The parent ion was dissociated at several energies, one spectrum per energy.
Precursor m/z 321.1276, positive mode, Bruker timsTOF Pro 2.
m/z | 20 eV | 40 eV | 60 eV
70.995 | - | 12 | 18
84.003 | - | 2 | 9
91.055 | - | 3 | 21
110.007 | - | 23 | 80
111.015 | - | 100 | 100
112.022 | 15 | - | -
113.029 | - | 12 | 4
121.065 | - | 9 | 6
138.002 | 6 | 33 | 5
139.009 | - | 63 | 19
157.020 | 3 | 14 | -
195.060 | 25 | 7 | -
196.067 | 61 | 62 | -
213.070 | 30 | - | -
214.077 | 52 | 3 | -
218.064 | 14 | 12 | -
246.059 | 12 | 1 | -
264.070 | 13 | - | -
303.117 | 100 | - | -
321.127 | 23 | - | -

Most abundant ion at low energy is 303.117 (C16H19N2O2S+); at high energy it is 111.015 (C5H5NS+).
{"adduct": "[M+H]+", "fragments": "303.117 C16H19N2O2S+; 246.059 C13H12NO2S+; 218.064 C12H12NOS+; 214.077 C9H14N2O2S+; 213.070 C9H13N2O2S+; 196.067 C9H12N2OS+; 195.060 C9H11N2OS+; 157.020 C6H7NO2S+", "formula": "C16H20N2O3S", "smiles": "Cc1ccc(OCc2nc(CC(=O)NCC(C)O)cs2)cc1"}
